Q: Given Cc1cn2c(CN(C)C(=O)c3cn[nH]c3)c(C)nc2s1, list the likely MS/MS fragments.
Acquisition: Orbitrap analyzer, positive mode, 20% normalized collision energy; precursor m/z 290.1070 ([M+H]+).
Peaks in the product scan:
mz = np.array([153.0481,165.0481,290.1072])
intensity = np.array([4,25,100])
